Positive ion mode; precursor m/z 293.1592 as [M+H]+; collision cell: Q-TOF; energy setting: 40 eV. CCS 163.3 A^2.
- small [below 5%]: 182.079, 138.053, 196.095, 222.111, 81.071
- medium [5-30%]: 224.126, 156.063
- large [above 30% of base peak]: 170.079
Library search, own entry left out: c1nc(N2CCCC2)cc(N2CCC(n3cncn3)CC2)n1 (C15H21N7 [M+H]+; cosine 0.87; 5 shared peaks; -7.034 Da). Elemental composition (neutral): C12H19F3N4O. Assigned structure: n1cncn1CC1CCCN(CC(C)(O)C(F)(F)F)C1.
